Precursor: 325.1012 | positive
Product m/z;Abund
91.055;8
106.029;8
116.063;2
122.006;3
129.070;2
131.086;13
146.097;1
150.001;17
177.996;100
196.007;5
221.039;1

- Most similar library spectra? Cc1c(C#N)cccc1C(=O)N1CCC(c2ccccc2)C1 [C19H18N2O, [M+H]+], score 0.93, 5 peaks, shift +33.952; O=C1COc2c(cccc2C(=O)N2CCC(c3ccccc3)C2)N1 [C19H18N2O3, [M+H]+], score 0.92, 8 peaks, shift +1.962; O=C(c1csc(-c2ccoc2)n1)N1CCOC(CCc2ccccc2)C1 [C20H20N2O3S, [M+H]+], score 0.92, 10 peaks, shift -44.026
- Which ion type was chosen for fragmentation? [M+H]+
- Possible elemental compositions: C15H17FN2O3S (-1.4 ppm), C18H16N2O2S (+2.1 ppm), C19H17O3P (+7.4 ppm); 74 CHNOPSFCl formulas within 10 ppm
- Chemical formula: C18H16N2O2S
- Main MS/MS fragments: 177.996 C8H4NO2S+, 150.001 C7H4NOS+, 131.086 C10H11+
- Common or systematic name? 2-[2-(furan-3-yl)-1,3-thiazole-4-carbonyl]-3-methyl-1,2,3,4-tetrahydroisoquinoline
- Enter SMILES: CC1Cc2ccccc2CN1C(=O)c1csc(-c2ccoc2)n1
- Instrument: Bruker timsTOF Pro 2
- Which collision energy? 40 eV
- Collision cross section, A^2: 175.9
